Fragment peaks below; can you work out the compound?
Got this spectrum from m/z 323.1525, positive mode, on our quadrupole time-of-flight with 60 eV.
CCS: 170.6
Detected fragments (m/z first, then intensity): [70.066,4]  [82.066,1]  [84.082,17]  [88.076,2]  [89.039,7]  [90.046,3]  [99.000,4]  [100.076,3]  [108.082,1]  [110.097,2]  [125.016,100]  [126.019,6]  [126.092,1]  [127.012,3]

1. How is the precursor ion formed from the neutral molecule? [M+H]+
2. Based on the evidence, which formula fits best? C17H23ClN2O2
3. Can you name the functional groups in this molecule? amide, alcohol, tertiary amine, benzene ring, piperidine, pyrrolidine, aryl chloride
4. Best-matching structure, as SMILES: O=C(Cc1ccc(Cl)cc1)N1CCC(N2CCC(O)C2)CC1
